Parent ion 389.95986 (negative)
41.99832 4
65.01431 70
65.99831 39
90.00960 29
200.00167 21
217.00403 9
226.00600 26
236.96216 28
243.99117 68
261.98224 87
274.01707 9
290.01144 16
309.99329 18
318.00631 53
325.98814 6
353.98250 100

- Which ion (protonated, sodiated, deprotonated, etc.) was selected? [M-H]-
- Candidate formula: C17H8Cl3N3O2
- Which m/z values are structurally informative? 41.99832 = cyanate
- Structure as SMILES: N#CC(=C(O)c1ccc(Cl)cc1Cl)c1nc2cc(Cl)ccc2c(=O)[nH]1
- State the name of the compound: Ciliobrevin D
- Instrument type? Orbitrap ID-X
- Which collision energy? NCE 60%
